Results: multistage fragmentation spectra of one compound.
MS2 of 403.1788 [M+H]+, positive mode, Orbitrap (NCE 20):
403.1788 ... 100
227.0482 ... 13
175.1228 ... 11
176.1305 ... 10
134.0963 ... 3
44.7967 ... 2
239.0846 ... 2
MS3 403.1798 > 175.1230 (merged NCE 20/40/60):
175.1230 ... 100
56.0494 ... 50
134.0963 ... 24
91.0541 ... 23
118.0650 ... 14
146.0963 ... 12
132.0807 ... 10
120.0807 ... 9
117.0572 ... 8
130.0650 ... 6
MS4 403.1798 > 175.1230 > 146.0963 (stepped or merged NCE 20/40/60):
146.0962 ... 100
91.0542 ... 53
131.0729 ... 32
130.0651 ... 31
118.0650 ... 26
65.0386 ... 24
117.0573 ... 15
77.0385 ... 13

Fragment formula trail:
C20H27N4O3S+ -(C9H12N2O3S)-> C11H15N2+ -(CH3N)-> C10H12N+
FORMULA: C20H26N4O3S
SMILES: Cc1ccccc1N1CCN(S(=O)(=O)c2cc3n(c2)CCCN(C)C3=O)CC1
NAME: 2-METHYL-8-{[4-(2-METHYLPHENYL)PIPERAZIN-1-YL]SULFONYL}-1H,2H,3H,4H,5H-PYRROLO[1,2-A][1,4]DIAZEPIN-1-ONE
